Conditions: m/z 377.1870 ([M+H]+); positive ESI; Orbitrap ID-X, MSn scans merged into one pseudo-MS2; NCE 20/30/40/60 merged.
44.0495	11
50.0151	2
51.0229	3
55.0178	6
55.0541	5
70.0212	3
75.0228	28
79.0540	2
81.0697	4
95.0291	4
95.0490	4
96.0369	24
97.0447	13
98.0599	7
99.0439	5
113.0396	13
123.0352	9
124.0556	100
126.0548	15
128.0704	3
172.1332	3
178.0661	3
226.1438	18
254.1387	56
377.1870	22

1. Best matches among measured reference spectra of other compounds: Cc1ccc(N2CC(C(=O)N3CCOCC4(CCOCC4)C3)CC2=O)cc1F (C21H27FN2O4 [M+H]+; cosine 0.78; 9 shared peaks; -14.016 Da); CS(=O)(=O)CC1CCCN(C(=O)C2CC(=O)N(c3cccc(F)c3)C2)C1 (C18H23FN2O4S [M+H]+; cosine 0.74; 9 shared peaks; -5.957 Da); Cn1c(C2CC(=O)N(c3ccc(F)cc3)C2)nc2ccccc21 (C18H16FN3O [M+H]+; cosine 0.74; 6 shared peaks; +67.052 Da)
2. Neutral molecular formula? C20H25FN2O4
3. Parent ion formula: C20H26FN2O4+
4. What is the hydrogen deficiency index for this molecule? 9
5. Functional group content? amide; lactam; benzene ring; aryl fluoride
6. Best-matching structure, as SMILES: O=C(C1CC(=O)N(c2ccc(F)cc2)C1)N1CCOCC2(CCOCC2)C1
